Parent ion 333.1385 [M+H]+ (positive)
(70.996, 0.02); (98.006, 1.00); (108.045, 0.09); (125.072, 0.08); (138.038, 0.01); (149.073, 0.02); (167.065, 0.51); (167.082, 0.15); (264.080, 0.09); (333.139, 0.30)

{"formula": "C16H20N4O2S", "fragments": "167.082 C8H11N2O2+, 167.065 C8H11N2S+, 125.072 C6H9N2O+, 108.045 C6H6NO+, 98.006 C4H4NS+", "smiles": "CC(=O)NCc1cc(OC2CCN(Cc3cncs3)C2)ccn1", "name": "N-{[4-({1-[(1,3-thiazol-5-yl)methyl]pyrrolidin-3-yl}oxy)pyridin-2-yl]methyl}acetamide", "instrument": "Bruker timsTOF Pro 2", "collision_energy": "stepped 20/40/60 eV", "ccs": "173.6"}
